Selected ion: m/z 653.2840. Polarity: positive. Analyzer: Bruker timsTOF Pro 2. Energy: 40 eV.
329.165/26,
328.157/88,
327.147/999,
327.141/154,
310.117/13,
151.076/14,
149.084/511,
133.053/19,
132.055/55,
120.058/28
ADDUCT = [2M+H]+
NEUTRAL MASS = 326.1379
FORMULA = C17H18N4O3
SMILES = COc1ccc(CC(=O)NCc2nnc3ccccn23)cc1OC
